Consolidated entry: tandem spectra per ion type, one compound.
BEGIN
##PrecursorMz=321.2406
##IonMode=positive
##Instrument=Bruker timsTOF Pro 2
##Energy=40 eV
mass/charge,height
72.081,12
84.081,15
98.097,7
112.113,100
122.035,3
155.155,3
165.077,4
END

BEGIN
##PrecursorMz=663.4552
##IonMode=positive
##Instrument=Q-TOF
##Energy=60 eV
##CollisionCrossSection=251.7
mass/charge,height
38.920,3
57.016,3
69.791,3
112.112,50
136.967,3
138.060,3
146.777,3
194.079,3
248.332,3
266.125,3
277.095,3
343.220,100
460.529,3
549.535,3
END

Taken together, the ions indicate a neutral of 320.2333 from 321.2406 as [M+H]+, 320.2330 from 663.4552 as [2M+Na]+.
Give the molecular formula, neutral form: C16H28N6O. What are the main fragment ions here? from the [2M+Na]+ precursor, 343.220 C16H28N6NaO+, 266.125 C14H17N3NaO+, 112.112 C7H14N+. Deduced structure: CCN1CCCC1CN(CCN(C)C)C(=O)c1cncnc1N.
